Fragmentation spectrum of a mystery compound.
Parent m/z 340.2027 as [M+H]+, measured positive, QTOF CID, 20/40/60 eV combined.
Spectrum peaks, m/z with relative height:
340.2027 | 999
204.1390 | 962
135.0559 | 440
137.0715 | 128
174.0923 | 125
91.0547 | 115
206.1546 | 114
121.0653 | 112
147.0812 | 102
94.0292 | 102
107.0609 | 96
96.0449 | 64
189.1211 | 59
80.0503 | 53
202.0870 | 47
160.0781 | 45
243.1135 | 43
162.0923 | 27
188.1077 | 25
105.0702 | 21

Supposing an [M+H]+ ion, M works out to 340.2027 - 1.0073 = 339.1954 Da.
Formula: C20H25N3O2, +2.2 ppm, RDBE 10 (one of 29 candidates at 10 ppm).
Annotated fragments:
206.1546 C13H20NO+, loss of C7H6N2O
204.1390 C13H18NO+, loss of C7H8N2O
174.0923 C11H12NO+, loss of C9H14N2O
137.0715 C7H9N2O+, loss of C13H17NO
135.0559 C7H7N2O+, loss of C13H19NO
121.0653 C8H9O+, loss of C12H17N3O
91.0547 C7H7+, loss of C13H19N3O2; benzyl/tropylium
Our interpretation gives 5-[2-(2-methoxyphenyl)-5-methylpiperidine-1-carbonyl]-2,4-dimethylpyrimidine (C20H25N3O2): COc1ccccc1C1CCC(C)CN1C(=O)c1cnc(C)nc1C
